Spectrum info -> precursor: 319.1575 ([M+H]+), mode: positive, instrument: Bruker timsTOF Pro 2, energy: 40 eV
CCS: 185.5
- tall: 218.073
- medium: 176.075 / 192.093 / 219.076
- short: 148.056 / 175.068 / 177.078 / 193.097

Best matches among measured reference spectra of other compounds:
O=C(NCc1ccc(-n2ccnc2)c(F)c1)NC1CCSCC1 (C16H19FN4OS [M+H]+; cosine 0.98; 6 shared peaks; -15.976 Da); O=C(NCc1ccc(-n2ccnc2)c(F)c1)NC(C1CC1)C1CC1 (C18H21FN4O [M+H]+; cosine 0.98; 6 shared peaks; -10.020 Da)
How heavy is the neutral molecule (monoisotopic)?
318.1492
Formula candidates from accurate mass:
C16H19FN4O2 (+3.2 ppm), C12H24F2O7 (+3.8 ppm), C19H18N4O (+6.8 ppm), C9H24F2N6S2 (+9.5 ppm); 37 CHNOPSFCl formulas within 10 ppm
State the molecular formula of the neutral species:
C16H19FN4O2
Degrees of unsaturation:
9
Substructures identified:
urea, benzene ring, imidazole, aryl fluoride
Putative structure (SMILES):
CC1(NC(=O)NCc2ccc(-n3ccnc3)c(F)c2)CCOC1
